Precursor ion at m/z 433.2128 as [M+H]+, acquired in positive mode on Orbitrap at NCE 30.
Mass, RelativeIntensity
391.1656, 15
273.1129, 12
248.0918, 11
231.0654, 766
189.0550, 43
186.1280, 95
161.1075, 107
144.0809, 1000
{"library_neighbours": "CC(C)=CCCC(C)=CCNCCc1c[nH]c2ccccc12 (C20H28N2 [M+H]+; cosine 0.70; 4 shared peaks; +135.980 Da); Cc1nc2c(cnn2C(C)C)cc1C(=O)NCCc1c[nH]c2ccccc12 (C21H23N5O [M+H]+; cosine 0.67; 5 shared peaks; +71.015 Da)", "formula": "C26H28N2O4", "fragments": "231.0654 C13H11O4+; 189.0550 C11H9O3+; 161.1075 C10H13N2+; 144.0809 C10H10N+", "rdbe": "14", "class": "Coumarins and derivatives", "smiles": "CC(C)Oc1cc2oc(=O)cc(C)c2cc1CCC(=O)NCCc1c[nH]c2ccccc12", "name": "N-[2-(1H-indol-3-yl)ethyl]-3-[4-methyl-2-oxo-7-(propan-2-yloxy)-2H-chromen-6-yl]propanamide"}
